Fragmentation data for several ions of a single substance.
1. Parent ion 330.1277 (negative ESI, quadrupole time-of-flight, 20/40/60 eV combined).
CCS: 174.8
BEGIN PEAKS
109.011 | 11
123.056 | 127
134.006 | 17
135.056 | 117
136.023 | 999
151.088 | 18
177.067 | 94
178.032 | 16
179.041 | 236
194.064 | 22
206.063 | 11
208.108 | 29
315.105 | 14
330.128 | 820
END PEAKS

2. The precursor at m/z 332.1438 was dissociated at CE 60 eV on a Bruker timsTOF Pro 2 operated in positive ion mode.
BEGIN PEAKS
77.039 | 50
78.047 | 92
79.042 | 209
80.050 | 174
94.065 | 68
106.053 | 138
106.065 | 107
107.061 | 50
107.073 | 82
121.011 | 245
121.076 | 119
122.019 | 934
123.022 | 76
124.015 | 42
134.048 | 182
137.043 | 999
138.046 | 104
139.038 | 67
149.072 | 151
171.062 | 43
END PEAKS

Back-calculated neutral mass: 331.1350 from 330.1277 as [M-H]-; 331.1365 from 332.1438 as [M+H]+.
1. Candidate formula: C17H21N3O2S
2. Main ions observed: from the [M+H]+ precursor, 149.072 C8H9N2O+; 137.043 C8H9S+; 134.048 C7H6N2O+; 122.019 C7H6S+; 121.011 C7H5S+
3. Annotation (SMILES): C(=O)(CCc1c(C)nc(=O)[nH]c1C)NCc1ccc(SC)cc1
